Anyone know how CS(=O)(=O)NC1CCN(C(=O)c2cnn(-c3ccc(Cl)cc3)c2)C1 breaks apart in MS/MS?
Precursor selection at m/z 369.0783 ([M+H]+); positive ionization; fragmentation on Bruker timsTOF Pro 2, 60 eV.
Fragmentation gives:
205.017:100 C10H6ClN2O+
150.011:72
142.052:58
110.999:44 C6H4Cl+
138.011:28
179.002:18
